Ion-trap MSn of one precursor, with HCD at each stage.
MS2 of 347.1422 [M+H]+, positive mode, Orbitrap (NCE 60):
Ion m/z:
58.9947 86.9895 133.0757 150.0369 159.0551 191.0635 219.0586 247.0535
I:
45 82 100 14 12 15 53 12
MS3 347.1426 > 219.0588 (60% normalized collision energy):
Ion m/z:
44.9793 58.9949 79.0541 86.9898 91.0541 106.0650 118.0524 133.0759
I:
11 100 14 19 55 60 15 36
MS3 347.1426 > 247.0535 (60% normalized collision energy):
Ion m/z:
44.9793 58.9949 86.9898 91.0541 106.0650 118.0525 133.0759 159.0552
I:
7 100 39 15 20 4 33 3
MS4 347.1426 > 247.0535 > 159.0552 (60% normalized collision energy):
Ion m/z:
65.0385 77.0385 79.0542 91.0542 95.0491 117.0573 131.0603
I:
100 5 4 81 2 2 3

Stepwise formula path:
C18H23N2O3S+ -(C7H12O2)-> C11H11N2OS+
C18H23N2O3S+ -(C6H12O)-> C12H11N2O2S+ -(C3H4OS)-> C9H7N2O+
FORMULA	C18H22N2O3S
SMILES	Cc1ccc(N=C2SC(CC(=O)O)C(=O)N2C2CCCCC2)cc1
